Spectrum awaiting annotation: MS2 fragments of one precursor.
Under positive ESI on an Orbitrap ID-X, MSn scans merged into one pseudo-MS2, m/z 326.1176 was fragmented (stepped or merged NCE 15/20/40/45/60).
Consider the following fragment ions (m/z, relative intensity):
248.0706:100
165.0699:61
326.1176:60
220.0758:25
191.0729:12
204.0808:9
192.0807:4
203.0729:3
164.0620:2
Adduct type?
[M+H]+
Which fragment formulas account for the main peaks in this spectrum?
248.0706 C16H10NO2+, 220.0758 C15H10NO+, 191.0729 C14H9N+
Annotated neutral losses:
C6H6 (benzene) to 248.0706
Which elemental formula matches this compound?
C22H15NO2
Groups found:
ketone, benzene ring, pyridine
Structure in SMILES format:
c1(-c2ccccc2)[nH]c2ccccc2c(=O)c1C(=O)c1ccccc1
